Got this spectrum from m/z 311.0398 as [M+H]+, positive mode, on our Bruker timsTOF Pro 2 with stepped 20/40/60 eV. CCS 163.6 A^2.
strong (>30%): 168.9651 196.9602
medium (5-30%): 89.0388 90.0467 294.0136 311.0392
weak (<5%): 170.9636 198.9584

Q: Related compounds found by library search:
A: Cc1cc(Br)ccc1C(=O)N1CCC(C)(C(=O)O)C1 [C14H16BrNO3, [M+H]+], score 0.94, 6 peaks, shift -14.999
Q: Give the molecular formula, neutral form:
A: C13H15BrN2O2
Q: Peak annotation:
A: 294.0136 C13H13BrNO2+, 196.9602 C8H6BrO+, 168.9651 C7H6Br+, 90.0467 C7H6+, 89.0388 C7H5+
Q: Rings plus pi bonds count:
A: 7
Q: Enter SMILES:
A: Cc1cc(Br)cc(C(=O)N2CCC(C(N)=O)C2)c1
